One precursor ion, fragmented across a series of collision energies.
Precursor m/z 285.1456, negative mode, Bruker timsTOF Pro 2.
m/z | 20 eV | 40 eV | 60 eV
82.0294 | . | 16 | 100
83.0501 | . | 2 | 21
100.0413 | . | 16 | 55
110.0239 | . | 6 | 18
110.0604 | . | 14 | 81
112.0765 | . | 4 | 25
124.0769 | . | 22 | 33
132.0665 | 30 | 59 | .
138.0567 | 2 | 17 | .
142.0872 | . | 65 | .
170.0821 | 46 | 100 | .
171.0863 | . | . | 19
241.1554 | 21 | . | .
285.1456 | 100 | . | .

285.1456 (C13H21N2O5-) is most intense at low collision energy but is overtaken by 82.0294 (C4H4NO-) at high collision energy.
Adduct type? [M-H]-
Label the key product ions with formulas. 241.1554 C12H21N2O3-, 170.0821 C8H12NO3-, 142.0872 C7H12NO2-, 138.0567 C7H8NO2-, 132.0665 C5H10NO3-, 124.0769 C7H10NO-, 112.0765 C6H10NO-, 110.0604 C6H8NO-
Chemical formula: C13H22N2O5
SMILES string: COCCC(NC(=O)C1CC(=O)N(C(C)C)C1)C(=O)O
What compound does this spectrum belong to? 4-methoxy-2-{[5-oxo-1-(propan-2-yl)pyrrolidin-3-yl]formamido}butanoic acid
